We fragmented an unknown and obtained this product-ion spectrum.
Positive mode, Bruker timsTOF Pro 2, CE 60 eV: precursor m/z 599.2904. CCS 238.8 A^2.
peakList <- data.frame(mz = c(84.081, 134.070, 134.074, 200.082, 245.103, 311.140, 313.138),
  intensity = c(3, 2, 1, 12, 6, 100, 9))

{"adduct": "[2M+Na]+", "formula": "C13H24N2O3S", "name": "1-(3-cyclopropyl-3-methylbutanoyl)piperidine-3-sulfonamide", "smiles": "CC(C)(CC(=O)N1CCCC(S(N)(=O)=O)C1)C1CC1"}
